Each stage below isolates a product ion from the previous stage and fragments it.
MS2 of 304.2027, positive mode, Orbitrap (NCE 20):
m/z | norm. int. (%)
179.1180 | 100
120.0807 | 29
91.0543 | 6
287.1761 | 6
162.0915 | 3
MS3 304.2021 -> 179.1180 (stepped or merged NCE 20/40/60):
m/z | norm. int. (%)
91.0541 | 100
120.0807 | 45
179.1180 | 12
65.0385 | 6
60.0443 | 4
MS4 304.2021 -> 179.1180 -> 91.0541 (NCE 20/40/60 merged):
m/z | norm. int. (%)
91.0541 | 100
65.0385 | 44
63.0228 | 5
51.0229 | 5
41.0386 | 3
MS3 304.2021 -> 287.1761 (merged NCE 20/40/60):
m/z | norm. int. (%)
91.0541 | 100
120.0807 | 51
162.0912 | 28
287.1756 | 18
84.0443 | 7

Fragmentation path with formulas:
C17H26N3O2+ -(C7H11NO)-> C10H15N2O+ -(C3H8N2O)-> C7H7+
C17H26N3O2+ -(H3N)-> C17H23N2O2+
- Which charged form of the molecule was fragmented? [M+H]+
- Determine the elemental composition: C17H25N3O2
- Proposed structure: NC(=O)CCN(Cc1ccccc1)C(=O)NC1CCCCC1
